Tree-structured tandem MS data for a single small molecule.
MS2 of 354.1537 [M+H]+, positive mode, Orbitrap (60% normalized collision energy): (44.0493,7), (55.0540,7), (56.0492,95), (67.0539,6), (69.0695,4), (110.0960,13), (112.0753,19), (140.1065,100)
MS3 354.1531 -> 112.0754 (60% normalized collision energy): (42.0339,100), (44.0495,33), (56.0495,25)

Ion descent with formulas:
C16H19F3N5O+ -(C10H9F3N4)-> C6H10NO+
Question: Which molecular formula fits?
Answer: C16H18F3N5O
Question: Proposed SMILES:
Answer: FC(F)(F)c1ccc(-n2nnnc2CN2CCOC3(CCC3)C2)cc1
